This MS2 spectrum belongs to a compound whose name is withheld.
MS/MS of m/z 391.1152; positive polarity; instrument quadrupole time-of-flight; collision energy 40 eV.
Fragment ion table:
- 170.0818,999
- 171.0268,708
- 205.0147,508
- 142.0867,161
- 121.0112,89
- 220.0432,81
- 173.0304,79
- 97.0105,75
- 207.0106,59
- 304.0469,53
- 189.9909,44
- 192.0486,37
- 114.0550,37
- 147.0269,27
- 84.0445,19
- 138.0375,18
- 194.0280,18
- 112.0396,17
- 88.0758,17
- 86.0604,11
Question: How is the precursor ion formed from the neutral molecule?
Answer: [M+H]+
Question: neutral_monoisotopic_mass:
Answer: 390.1072
Question: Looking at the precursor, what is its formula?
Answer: C19H23N2O3S2+
Question: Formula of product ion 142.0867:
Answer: C7H12NO2+
Question: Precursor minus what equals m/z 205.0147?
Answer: C8H14N2O3
Question: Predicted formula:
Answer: C19H22N2O3S2
Question: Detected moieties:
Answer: amide, morpholine, thiophene
Question: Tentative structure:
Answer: O=C(CCC(=O)N1CCc2sccc2C1c1cccs1)N1CCOCC1
Question: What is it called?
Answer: 1-(morpholin-4-yl)-4-[4-(thiophen-2-yl)-4H,5H,6H,7H-thieno[3,2-c]pyridin-5-yl]butane-1,4-dione
